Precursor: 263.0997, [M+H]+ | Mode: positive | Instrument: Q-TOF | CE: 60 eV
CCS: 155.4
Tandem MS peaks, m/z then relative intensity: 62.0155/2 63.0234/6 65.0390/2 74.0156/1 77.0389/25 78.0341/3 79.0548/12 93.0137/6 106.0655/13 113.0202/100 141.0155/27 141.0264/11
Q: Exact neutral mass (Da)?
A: 262.0918
Q: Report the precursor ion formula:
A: C14H13F2N2O+
Q: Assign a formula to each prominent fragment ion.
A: 141.0155 C7H3F2O+, 113.0202 C6H3F2+, 77.0389 C6H5+
Q: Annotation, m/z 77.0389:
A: C6H5+
Q: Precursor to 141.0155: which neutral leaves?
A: C7H10N2
Q: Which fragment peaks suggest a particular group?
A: 77.0389 = phenyl
Q: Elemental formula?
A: C14H12F2N2O
Q: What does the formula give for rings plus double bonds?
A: 9
Q: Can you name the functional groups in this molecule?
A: amide; benzene ring; pyridine; aryl fluoride
Q: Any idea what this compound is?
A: 2,3-difluoro-N-[(3-methylpyridin-2-yl)methyl]benzamide
Q: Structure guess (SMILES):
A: Cc1cccnc1CNC(=O)c1cccc(F)c1F
